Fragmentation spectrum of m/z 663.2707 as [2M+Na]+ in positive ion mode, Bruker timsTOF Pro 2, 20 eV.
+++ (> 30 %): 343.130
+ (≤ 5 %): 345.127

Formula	C16H21ClN4O
